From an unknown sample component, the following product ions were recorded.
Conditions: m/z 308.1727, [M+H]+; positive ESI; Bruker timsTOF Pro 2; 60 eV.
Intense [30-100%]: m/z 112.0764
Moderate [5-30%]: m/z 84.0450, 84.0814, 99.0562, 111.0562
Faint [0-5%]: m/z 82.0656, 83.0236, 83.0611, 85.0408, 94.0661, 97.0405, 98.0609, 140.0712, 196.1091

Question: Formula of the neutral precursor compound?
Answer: C14H21N5O3
Question: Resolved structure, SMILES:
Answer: n1nc(C)oc1C1CN(Cc2noc(C(C)C)n2)CC(C)O1
